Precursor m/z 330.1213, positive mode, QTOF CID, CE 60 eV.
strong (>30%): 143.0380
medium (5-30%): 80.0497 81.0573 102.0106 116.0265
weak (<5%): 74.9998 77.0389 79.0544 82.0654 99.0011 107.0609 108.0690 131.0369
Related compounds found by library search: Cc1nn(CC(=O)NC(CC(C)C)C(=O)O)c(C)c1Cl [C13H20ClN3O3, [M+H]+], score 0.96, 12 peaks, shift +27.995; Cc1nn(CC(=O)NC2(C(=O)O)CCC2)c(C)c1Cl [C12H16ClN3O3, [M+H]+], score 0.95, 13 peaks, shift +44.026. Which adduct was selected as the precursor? [M+H]+. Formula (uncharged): C14H20ClN3O4. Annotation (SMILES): Cc1nn(CC(=O)N(CC(=O)O)C2CCOCC2)c(C)c1Cl.
